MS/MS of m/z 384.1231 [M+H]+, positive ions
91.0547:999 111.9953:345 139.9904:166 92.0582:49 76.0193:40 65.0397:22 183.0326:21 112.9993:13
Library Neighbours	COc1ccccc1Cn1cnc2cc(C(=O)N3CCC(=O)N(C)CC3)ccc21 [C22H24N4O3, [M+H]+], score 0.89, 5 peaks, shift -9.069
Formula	C19H18ClN5O2
Fragments	139.9904 C6H3ClNO+; 111.9953 C5H3ClN+; 91.0547 C7H7+; 76.0193 C5H2N+
Diagnostic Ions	91.0547 = benzyl/tropylium
Rdbe	13
Smiles	O=C(c1cncc(Cl)c1)N1CCOCC1c1ncn(Cc2ccccc2)n1
Instrument	Bruker timsTOF Pro 2
Collision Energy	60 eV
Ccs	195.3
